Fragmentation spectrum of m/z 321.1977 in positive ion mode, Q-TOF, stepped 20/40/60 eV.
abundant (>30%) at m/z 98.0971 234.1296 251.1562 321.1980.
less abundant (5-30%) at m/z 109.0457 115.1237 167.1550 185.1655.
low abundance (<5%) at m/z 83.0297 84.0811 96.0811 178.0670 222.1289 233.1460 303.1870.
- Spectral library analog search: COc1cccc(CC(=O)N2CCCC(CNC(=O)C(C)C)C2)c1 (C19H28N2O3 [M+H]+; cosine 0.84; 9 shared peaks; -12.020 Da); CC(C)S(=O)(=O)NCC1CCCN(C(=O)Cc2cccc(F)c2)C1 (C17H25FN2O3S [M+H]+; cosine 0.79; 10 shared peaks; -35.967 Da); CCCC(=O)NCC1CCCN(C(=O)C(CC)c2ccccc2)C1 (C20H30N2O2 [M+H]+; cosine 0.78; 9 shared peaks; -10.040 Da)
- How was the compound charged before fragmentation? [M+H]+
- So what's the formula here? C18H25FN2O2
- Candidate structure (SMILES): C1(CNC(=O)C(C)C)CCCN(C(=O)Cc2cccc(F)c2)C1
